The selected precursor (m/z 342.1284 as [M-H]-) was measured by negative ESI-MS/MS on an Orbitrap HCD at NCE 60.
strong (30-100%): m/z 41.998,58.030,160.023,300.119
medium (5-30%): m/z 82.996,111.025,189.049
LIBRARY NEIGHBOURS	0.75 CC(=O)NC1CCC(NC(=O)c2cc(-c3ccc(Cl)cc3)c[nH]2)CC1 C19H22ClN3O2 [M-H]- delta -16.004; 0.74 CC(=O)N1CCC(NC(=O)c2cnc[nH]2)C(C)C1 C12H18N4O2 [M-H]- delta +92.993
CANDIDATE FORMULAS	C10H23ClFN7OS (-0.2 ppm), C18H21N3O2S (+0.7 ppm), C11H24ClFN5O2P (+4.8 ppm); 29 CHNOPSFCl formulas within 5 ppm
FORMULA	C18H21N3O2S
PRECURSOR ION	C18H20N3O2S-
DIAGNOSTIC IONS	41.998 = cyanate
SMILES	CC(=O)N1CCC(C(=O)NCc2ccnc(-c3cccs3)c2)CC1
